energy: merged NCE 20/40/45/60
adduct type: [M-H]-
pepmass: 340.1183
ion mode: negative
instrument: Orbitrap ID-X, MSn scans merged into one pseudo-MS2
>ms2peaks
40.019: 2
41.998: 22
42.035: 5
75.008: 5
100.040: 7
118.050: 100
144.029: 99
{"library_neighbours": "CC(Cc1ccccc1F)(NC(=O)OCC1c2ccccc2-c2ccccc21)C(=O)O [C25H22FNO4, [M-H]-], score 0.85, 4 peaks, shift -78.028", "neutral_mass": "341.1263", "formula": "C19H19NO5", "diagnostic_ions": "41.998 = cyanate", "smiles": "C(=O)(NC(COC)C(=O)O)OCC1c2ccccc2-c2ccccc21", "name": "Fmoc-O-methyl-D-Ser"}
